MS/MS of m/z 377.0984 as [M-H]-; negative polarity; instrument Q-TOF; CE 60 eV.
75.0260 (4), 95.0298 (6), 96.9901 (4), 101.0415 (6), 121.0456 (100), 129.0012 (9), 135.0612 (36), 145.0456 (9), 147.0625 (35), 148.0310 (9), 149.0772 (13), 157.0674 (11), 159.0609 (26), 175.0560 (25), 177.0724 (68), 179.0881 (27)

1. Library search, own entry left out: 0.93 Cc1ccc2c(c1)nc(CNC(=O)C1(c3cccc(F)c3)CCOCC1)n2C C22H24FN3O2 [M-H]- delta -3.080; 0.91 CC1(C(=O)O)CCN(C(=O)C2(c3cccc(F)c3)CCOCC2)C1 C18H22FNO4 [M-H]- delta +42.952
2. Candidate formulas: C18H19FN2O4S (+1.9 ppm), C13H29Cl2N2O2PS (-2.0 ppm), C20H17F3O4 (-5.9 ppm), C11H28ClN4O2PS2 (-6.1 ppm); 152 CHNOPSFCl formulas within 10 ppm
3. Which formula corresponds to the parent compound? C18H19FN2O4S
4. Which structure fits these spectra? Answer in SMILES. CCOC(=O)c1csc(NC(=O)C2(c3cccc(F)c3)CCOCC2)n1
